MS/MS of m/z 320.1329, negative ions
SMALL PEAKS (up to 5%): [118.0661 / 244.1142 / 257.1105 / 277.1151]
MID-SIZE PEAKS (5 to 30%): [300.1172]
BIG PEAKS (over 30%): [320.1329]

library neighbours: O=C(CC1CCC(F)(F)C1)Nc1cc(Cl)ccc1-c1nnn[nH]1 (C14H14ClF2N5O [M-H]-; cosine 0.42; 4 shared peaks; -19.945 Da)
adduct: [M-H]-
neutral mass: 321.1401
formula: C15H17F2N5O
fragments: 118.0661 C8H8N-
groups: amide; benzene ring
name: 3,3-difluoro-N-{3-[(2H-1,2,3,4-tetrazol-5-yl)methyl]phenyl}cyclohexane-1-carboxamide
smiles: O=C(Nc1cccc(Cc2nn[nH]n2)c1)C1CCCC(F)(F)C1
instrument: Orbitrap ID-X
collision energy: NCE 20
